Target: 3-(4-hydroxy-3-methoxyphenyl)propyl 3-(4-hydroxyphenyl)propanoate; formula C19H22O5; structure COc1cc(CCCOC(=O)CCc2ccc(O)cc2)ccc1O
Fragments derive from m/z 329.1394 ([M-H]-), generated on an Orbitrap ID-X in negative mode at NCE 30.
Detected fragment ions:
strong (>30%): 179.0710 [C10H11O3-]
medium (5-30%): 329.1371 [C19H21O5-] 223.0968 [C12H15O4-] 208.0734 [C11H12O4-] 165.0555 [C9H9O3-] 149.0607 [C9H9O2-] 59.0137 [C2H3O2-]
weak (<5%): 181.0866 [C10H13O3-] 179.0344
